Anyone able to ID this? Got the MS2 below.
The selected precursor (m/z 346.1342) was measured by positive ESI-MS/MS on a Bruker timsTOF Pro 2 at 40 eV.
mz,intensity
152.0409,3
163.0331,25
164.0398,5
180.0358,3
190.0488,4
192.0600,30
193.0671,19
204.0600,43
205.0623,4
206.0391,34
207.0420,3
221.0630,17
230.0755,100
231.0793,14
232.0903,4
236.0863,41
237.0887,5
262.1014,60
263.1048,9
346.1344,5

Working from [M+H]+: M = 346.1342 - 1.0073 = 345.1269 Da.
Mass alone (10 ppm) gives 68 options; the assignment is C16H19N5O2S, error +2.8 ppm, RDBE 10.
Product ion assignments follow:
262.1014 C13H16N3OS+, loss of C3H4N2O
236.0863 C11H14N3OS+, loss of C5H6N2O
230.0755 C12H12N3S+, loss of C4H8N2O2
204.0600 C10H10N3S+, loss of C6H10N2O2
192.0600 C9H10N3S+, loss of C7H10N2O2
Cleavage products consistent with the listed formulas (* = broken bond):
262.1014 *C1CC(OC)CN1c1nc(C)nc2scc(C)c12
236.0863 *C(CN(*)c1nc(C)nc2scc(C)c12)OC
230.0755 *C1CC(*)N(c2nc(C)nc3scc(C)c23)C1
192.0600 *CN(*)c1nc(C)nc2scc(C)c12
This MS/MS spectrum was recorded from c1(C)nc(N2CC(OC)CC2c2nnc(C)o2)c2c(C)csc2n1, which has the formula C16H19N5O2S.
